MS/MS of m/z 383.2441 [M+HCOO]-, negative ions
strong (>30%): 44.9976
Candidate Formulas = C20H34O4 (+0.6 ppm), C18H36F2OS (+1.2 ppm), C11H28F2N10 (-2.2 ppm), C17H35FO5 (-2.8 ppm); 9 CHNOPSFCl formulas within 5 ppm
Formula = C20H34O4
Smiles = CC1=CC(=O)C2C(C)(C)CCCC2(C)C1CCC(C)(O)C(O)CO
Instrument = Orbitrap ID-X
Collision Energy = 60% (normalized)
